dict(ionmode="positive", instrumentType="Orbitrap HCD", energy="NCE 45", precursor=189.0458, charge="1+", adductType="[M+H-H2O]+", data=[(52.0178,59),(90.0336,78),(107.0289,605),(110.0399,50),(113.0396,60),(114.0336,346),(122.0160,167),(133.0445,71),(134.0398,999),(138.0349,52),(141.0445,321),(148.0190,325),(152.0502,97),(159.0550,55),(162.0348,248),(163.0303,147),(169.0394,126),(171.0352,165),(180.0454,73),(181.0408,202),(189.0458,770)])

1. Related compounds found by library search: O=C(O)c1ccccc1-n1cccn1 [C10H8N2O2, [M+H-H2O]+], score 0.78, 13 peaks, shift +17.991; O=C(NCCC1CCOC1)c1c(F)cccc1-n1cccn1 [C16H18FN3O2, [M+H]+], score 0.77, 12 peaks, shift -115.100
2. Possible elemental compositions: C10H7FN2O2 (-0.3 ppm), C7H11ClF4 (+2.7 ppm), C11H11O2P (-2.8 ppm), C5H10F4N2S (-4.8 ppm); 6 CHNOPSFCl formulas within 5 ppm
3. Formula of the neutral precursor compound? C10H7FN2O2
4. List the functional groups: carboxylic acid; benzene ring; pyrazole; aryl fluoride
5. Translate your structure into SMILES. O=C(O)c1c(F)cccc1-n1cccn1
6. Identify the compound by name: 2-fluoro-6-(1H-pyrazol-1-yl)benzoic acid
